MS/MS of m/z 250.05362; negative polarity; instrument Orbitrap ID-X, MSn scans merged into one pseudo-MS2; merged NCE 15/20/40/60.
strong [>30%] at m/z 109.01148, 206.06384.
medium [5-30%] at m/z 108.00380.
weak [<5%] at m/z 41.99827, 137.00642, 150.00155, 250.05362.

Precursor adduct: [M-H]-. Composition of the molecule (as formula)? C12H13NO3S. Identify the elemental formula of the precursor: C12H12NO3S-. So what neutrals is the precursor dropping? CO2 (carbon dioxide) to 206.06384. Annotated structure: CC(C)C(C(=O)O)n1sc2ccccc2c1=O.
